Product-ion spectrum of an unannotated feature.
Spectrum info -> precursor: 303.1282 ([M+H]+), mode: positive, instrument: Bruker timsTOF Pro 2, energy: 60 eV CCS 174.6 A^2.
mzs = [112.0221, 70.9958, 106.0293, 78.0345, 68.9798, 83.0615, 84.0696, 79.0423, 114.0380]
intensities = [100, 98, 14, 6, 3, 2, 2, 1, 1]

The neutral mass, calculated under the [M+H]+ assumption, is 303.1282 - 1.0073 = 302.1209 Da.
40 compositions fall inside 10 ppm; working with C15H18N4OS (+2.6 ppm; RDBE 9).
Identify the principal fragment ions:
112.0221 C5H6NS+, loss of C10H13N3O
106.0293 C6H4NO+, loss of C9H15N3S
78.0345 C5H4N+, loss of C10H15N3OS
Pieces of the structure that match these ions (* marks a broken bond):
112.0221 *Cc1csc(C)n1
106.0293 *C(=O)c1ccncc1
78.0345 *c1ccncc1
Output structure O=C(c1ccncc1)N1CCN(Cc2csc(C)n2)CC1, formula C15H18N4OS.
